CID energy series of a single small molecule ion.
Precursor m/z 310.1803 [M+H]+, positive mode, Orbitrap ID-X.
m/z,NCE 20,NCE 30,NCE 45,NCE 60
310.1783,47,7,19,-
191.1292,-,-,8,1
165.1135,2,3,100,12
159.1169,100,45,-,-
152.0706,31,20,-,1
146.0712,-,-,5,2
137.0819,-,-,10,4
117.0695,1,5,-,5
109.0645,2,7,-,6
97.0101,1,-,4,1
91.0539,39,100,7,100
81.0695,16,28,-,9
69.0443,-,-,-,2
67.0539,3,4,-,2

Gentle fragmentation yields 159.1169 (C12H15+) as the main ion, while stronger fragmentation makes 91.0539 (C7H7+) the main ion.
- Molecular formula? C20H23NO2
- Structure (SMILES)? COc1cccc(C(=O)NC(c2ccccc2)C2CCCC2)c1
- Structure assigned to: N-[cyclopentyl(phenyl)methyl]-3-methoxybenzamide
